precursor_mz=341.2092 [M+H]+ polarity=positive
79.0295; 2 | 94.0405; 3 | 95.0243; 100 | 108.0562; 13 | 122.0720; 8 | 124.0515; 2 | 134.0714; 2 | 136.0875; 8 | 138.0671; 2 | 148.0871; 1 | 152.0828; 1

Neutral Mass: 340.2012
Candidate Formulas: C18H24N6O (+2.2 ppm), C10H28N8O3S (+4.2 ppm), C20H30F2S (-5.0 ppm), C17H28N2O5 (+6.2 ppm), C12H29ClN6O3 (+8.7 ppm); 33 CHNOPSFCl formulas within 10 ppm
Formula: C18H24N6O
Precursor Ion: C18H25N6O+
Smiles: O=C(c1ccnn1C1CCCC1)N1CCCN(c2ncccn2)CC1
Name: 1-(1-cyclopentyl-1H-pyrazole-5-carbonyl)-4-(pyrimidin-2-yl)-1,4-diazepane
Instrument: Bruker timsTOF Pro 2
Collision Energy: 60 eV
Ccs: 177.3
